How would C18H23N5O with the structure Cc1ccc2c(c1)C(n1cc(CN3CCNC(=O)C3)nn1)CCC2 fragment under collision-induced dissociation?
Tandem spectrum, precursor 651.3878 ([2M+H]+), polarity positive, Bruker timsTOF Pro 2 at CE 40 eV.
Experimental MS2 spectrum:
182.1053:100[C7H12N5O+] 145.1025:86[C11H13+] 154.1099:16[C6H12N5+] 137.0695:7 101.0709:7[C4H9N2O+] 83.0590:6[C4H7N2+] 97.0776:5[C5H9N2+] 109.0783:4 85.0750:4[C4H9N2+] 80.0477:3[C5H6N+]
